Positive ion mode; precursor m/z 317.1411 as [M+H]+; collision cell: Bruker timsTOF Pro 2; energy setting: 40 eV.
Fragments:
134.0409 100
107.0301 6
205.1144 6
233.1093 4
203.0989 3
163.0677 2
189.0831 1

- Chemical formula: C16H17FN4O2
- Canonical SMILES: Cc1noc(C2CN(Cc3cccc(C#N)c3F)CC(C)O2)n1
